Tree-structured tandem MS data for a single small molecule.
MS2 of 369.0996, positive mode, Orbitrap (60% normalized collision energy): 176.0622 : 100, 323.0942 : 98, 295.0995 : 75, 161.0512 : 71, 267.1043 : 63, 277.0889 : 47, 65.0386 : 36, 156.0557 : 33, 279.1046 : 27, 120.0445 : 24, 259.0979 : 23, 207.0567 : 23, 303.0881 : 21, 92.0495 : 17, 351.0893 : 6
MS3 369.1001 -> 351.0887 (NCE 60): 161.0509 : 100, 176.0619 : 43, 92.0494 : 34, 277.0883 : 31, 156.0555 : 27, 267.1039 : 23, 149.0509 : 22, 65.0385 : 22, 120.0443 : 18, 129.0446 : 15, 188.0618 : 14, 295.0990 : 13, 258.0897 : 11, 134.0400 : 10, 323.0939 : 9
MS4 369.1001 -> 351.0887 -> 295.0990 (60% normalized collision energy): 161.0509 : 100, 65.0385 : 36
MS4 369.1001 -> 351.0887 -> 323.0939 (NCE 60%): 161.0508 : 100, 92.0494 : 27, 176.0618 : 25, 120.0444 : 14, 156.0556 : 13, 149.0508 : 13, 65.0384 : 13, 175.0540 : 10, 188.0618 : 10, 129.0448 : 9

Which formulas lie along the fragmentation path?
C18H14FN4O4+ -(H2O)-> C18H12FN4O3+ -(C2O2)-> C16H12FN4O+
C18H14FN4O4+ -(H2O)-> C18H12FN4O3+ -(CO)-> C17H12FN4O2+
1. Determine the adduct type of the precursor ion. [M+H]+
2. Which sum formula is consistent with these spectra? C18H13FN4O4
3. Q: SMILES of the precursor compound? O=C(O)c1ccc(Nc2nc(Nc3cccc(C(=O)O)c3)ncc2F)cc1
